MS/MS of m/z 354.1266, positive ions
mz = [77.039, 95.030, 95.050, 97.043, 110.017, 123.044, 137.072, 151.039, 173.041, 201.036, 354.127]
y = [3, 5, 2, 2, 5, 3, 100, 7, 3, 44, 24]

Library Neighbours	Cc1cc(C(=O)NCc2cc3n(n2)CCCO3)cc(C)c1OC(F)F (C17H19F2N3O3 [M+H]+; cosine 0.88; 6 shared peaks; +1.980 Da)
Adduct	[M+H]+
Candidate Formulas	C9H23ClF2N5O3P (-0.5 ppm), C16H17F2N3O4 (+1.7 ppm), C13H24ClN3O4S (+4.9 ppm), C9H22F3N5O2S2 (+7.4 ppm), C11H24ClN7S2 (-8.5 ppm); 83 CHNOPSFCl formulas within 10 ppm
Formula	C16H17F2N3O4
Fragments	201.036 C9H7F2O3+, 151.039 C8H7O3+
Groups	amide, methoxy, benzene ring, pyrazole
Smiles	COc1ccc(C(=O)NCc2cc3n(n2)CCCO3)cc1OC(F)F
Instrument	Bruker timsTOF Pro 2
Collision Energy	stepped 20/40/60 eV
Ccs	184.9
